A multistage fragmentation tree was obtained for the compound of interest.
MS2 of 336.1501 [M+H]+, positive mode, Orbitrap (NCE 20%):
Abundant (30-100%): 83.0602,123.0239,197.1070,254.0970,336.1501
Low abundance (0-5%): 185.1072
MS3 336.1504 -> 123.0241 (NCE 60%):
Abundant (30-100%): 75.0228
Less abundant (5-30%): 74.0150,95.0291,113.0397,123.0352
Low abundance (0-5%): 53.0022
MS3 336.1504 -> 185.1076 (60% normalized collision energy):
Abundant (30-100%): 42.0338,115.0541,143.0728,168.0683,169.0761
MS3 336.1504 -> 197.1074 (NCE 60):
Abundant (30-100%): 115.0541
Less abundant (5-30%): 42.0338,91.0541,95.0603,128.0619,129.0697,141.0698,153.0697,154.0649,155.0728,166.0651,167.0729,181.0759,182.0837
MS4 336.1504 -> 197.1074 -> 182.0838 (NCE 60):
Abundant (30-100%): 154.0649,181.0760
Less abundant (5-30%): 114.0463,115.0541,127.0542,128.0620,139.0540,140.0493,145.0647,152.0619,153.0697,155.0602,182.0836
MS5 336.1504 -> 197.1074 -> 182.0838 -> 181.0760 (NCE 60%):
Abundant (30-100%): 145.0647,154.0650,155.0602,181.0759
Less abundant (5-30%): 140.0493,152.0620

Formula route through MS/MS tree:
C20H19FN3O+ -(C13H15N3)-> C7H4FO+
C20H19FN3O+ -(C8H6FNO)-> C12H13N2+
C20H19FN3O+ -(C7H6FNO)-> C13H13N2+ -(CH3)-> C12H10N2+ -(H)-> C12H9N2+
{"formula": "C20H18FN3O", "smiles": "Cn1cc(C2CN(C(=O)c3ccccc3F)Cc3ccccc32)cn1"}
